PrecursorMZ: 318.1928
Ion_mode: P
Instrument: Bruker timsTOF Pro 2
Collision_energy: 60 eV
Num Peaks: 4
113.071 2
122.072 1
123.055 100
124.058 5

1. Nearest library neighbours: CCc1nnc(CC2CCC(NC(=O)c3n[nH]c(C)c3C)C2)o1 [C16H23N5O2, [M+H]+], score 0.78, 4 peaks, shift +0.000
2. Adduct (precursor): [M+H]+
3. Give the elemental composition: C16H23N5O2
4. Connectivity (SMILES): CCc1nnc(CC2CCC(NC(=O)c3cc(C)n(C)n3)C2)o1
